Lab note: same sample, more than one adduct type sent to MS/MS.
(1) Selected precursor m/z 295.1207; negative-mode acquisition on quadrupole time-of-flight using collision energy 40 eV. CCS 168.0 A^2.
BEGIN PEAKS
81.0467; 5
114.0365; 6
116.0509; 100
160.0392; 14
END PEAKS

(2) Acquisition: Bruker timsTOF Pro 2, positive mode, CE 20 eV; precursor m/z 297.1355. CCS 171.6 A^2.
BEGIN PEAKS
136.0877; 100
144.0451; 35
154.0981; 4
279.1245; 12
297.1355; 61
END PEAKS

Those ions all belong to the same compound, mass 296.1280 from 295.1207 as [M-H]-; 296.1282 from 297.1355 as [M+H]+.
Neutral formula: C16H16N4O2. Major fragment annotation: from the [M-H]- precursor, 160.0392 C9H6NO2-; 116.0509 C8H6N-; 114.0365 C8H4N-; 81.0467 C4H5N2-. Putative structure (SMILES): Cc1nnc(COC(=O)c2cccc3cc[nH]c23)n1C1CC1.
